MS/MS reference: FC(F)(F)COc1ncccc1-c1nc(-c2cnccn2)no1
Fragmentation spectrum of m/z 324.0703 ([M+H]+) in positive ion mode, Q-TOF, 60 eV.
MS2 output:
(75.010 3)
(76.018 19)
(78.034 8)
(84.024 5)
(93.021 6)
(96.024 100)
(98.040 3)
(101.020 5)
(106.029 2)
(108.024 2)
(110.021 2)
(122.035 8)
(124.020 6)
(126.035 6)
(128.031 9)
(156.026 5)
(176.033 15)
(184.021 3)
(204.027 7)
